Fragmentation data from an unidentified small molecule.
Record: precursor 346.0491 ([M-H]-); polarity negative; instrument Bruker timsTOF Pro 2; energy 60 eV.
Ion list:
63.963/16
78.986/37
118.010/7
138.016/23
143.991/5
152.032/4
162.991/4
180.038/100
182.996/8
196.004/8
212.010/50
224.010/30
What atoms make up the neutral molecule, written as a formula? C13H15F2N3O2S2. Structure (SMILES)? CC(CSc1n[nH]c(-c2cc(F)cc(F)c2)n1)CS(C)(=O)=O.
